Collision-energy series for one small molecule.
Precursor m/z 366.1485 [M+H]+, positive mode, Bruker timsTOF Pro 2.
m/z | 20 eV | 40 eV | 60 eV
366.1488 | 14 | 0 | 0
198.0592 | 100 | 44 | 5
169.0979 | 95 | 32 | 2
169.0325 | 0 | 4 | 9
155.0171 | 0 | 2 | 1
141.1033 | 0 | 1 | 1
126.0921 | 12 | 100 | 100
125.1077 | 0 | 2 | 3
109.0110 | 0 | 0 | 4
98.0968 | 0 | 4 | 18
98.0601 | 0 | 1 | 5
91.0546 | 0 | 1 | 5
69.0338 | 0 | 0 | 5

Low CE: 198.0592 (C9H12NO2S+) most intense. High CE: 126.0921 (C7H12NO+) most intense.
Fragments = 198.0592 C9H12NO2S+; 169.0979 C8H13N2O2+; 126.0921 C7H12NO+; 98.0968 C6H12N+
Formula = C17H23N3O4S
Smiles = CC(CN1CCCC1=O)NC(=O)N1CCS(=O)(=O)c2ccccc2C1
